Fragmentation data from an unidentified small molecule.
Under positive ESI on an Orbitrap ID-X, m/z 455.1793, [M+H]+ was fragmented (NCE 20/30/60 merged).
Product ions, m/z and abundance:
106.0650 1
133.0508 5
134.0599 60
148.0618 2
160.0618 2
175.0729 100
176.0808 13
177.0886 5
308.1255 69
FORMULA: C20H22N8O5
SMILES: CN(Cc1cnc2nc(N)nc(N)c2n1)c1ccc(C(=O)NC(CCC(=O)O)C(=O)O)cc1
NAME: methotrexate
